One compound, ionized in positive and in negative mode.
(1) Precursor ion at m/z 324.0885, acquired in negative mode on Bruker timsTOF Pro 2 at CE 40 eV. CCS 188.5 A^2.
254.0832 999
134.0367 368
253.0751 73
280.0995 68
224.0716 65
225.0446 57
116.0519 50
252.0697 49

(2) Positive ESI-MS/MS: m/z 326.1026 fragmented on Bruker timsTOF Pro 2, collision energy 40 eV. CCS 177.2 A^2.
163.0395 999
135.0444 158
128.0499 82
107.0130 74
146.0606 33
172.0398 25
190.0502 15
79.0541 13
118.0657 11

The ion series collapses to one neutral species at 325.0958 from 324.0885 as [M-H]-; 325.0953 from 326.1026 as [M+H]+.
Question: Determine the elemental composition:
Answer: C18H15NO5
Question: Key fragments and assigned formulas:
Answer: from the [M-H]- precursor, 280.0995 C17H14NO3-, 254.0832 C15H12NO3-, 253.0751 C15H11NO3-, 224.0716 C14H10NO2-, 134.0367 C8H6O2-
Question: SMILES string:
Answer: O=C(O)c1ccc2c(c1)CCN2C(=O)c1ccc2c(c1)OCCO2
